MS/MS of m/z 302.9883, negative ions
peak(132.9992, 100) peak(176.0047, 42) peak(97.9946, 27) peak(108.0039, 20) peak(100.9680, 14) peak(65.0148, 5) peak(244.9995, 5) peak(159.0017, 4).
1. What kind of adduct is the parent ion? [M-H]-
2. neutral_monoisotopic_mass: 303.9952
3. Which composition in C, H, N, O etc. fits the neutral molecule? C11H7F3N2OS2
4. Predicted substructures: amide; thioether; benzene ring; thiazole; trifluoromethyl
5. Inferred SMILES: O=C(Nc1nccs1)c1ccc(SC(F)(F)F)cc1
6. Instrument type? Bruker timsTOF Pro 2
7. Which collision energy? 60 eV
8. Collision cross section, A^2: 160.1
